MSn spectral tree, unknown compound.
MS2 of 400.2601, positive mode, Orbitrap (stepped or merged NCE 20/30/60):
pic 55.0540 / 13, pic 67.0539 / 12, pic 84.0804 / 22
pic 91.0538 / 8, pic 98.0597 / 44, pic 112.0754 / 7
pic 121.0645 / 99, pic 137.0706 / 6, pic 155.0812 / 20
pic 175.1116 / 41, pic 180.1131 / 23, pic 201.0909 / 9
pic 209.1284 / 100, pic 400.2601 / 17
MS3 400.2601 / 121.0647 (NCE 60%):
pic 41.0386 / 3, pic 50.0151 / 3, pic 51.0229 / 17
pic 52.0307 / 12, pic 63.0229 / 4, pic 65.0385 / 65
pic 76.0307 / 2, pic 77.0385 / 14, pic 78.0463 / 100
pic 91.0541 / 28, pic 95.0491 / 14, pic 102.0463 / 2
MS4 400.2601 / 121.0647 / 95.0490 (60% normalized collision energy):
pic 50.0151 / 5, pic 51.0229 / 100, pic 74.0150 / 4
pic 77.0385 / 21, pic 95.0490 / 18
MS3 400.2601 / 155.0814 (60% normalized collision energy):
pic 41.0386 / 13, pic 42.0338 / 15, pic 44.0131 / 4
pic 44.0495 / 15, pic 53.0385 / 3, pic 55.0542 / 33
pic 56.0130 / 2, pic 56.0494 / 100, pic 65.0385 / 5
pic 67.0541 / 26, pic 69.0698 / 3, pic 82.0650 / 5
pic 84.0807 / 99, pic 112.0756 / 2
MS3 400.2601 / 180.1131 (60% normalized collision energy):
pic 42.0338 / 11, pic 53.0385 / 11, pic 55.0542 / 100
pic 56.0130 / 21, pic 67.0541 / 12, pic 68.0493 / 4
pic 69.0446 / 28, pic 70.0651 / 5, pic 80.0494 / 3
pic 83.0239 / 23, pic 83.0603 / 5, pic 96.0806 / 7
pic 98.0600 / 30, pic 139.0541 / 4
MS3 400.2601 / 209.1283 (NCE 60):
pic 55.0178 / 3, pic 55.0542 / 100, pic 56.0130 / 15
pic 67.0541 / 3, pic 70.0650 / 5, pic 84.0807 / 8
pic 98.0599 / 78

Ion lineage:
C23H34N3O3+, minus C15H25N3O2 gives C8H9O+, minus C2H2 gives C6H7O+
C23H34N3O3+, minus C16H23NO gives C7H11N2O2+
C23H34N3O3+, minus C14H20O2 gives C9H14N3O+
C23H34N3O3+, minus C12H17NO gives C11H17N2O2+
- Ion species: [M+H]+
- Formula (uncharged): C23H33N3O3
- Output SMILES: N(C(=O)C1CCCN(C(=O)N2CCCC2)C1)C(Cc1cccc(OC)c1)C1CC1
